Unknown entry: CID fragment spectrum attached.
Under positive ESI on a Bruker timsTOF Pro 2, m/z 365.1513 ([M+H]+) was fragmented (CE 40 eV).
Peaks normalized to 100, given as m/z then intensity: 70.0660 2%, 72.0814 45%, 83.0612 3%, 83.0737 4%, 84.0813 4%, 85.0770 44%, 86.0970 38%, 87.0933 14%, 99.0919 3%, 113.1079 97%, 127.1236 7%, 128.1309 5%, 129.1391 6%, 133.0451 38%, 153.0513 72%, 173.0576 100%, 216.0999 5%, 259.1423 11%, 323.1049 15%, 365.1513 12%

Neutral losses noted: C3H6 (propene) to 323.1049
Composition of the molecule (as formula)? C16H23F3N2O2S
Suggested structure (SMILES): CC(C)N1CCN(S(=O)(=O)CCc2ccc(C(F)(F)F)cc2)CC1
